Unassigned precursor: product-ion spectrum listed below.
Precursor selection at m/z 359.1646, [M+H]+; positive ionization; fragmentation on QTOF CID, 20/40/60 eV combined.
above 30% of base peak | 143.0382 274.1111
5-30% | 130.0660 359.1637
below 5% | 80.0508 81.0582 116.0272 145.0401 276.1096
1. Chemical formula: C19H23ClN4O
2. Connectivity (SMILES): n1(C)nc(CN2Cc3ccccc3CC2C(=O)NC2CC2)c(Cl)c1C
